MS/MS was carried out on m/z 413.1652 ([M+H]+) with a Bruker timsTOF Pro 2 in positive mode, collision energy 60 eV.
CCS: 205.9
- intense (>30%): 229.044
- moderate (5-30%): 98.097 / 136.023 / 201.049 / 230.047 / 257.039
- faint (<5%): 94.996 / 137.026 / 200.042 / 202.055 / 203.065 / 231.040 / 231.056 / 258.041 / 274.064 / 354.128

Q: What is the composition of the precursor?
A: C21H25N4O3S+
Q: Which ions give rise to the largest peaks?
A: 229.044 C12H9N2OS+, 201.049 C11H9N2S+, 98.097 C6H12N+
Q: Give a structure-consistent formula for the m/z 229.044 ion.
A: C12H9N2OS+
Q: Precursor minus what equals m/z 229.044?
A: C9H16N2O2
Q: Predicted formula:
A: C21H24N4O3S
Q: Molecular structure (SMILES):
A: O=C(NC)C1(NC(=O)c2sc3nc(-c4ccco4)nc(C)c3c2C)CCCCC1
